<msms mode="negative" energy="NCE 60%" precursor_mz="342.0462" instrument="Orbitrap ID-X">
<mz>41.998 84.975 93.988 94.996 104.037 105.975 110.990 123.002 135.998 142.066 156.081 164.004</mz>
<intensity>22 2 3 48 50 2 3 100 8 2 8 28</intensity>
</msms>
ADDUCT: [M-H]-
FORMULA: C17H14ClN3OS
FRAGMENTS: 123.002 C5H3N2S-, 94.996 C5H3S-, 41.998 CNO-
SMILES: O=C(CNc1cccc2ccccc12)NN=Cc1ccc(Cl)s1
